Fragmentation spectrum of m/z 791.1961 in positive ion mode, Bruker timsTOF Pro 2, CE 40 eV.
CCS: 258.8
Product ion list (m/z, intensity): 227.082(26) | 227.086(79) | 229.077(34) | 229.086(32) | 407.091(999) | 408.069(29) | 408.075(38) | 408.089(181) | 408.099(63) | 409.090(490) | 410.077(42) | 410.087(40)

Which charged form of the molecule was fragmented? [2M+Na]+
Anyone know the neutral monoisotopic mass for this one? 384.1023
Write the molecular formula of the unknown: C16H21ClN4O3S
Structure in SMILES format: CS(=O)(=O)NCC1CCCCN1Cc1nc(-c2cccc(Cl)c2)no1
